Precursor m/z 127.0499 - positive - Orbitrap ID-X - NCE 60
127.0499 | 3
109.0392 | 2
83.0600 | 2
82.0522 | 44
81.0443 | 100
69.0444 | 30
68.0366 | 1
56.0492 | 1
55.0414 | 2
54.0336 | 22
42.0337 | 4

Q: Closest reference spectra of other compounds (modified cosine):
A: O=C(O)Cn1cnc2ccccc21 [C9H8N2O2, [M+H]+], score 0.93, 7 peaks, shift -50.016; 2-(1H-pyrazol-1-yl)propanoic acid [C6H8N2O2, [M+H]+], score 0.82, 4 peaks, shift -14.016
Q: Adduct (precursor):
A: [M+H]+
Q: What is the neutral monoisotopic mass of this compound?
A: 126.0429
Q: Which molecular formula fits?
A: C5H6N2O2
Q: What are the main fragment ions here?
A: 82.0522 C4H6N2+; 81.0443 C4H5N2+; 69.0444 C3H5N2+
